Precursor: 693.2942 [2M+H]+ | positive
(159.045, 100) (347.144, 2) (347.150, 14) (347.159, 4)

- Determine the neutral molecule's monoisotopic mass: 346.1430
- Neutral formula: C20H18N4O2
- Label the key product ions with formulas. 347.150 C20H19N4O2+; 159.045 C10H7O2+
- Resolved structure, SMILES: N#Cc1ccnc(N2CCN(C(=O)C3=Cc4ccccc4OC3)CC2)c1
- MS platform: Bruker timsTOF Pro 2
- Energy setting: 40 eV
- CCS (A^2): 269.5
